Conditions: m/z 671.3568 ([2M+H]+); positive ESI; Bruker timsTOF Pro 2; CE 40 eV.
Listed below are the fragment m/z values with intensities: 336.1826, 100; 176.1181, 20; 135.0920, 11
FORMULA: C19H21N5O
SMILES: Cc1ccc(-c2nnc(CN3CCc4c(ncn4C4CC4)C3)o2)cc1
